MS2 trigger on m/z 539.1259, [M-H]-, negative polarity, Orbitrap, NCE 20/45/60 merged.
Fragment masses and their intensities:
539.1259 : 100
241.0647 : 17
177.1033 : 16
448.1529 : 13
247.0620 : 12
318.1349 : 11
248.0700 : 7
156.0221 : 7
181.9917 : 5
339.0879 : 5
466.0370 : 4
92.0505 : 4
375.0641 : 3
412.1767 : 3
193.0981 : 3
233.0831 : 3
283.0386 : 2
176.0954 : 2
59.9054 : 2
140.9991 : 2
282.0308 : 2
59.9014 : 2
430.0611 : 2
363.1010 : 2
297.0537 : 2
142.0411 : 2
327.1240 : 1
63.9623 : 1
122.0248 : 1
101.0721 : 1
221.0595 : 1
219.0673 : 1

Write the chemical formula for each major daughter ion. 466.0370 C21H13ClN5O4S-, 181.9917 C7H4NO3S-, 177.1033 C10H13N2O-, 156.0221 C7H7ClNO-, 92.0505 C6H6N-. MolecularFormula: C25H25ClN6O4S. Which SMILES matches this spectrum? COc1ccc(Cl)c(Nc2nc3ccccc3nc2NS(=O)(=O)c2cccc(NC(=O)C(C)(C)N)c2)c1. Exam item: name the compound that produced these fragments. Pilaralisib.
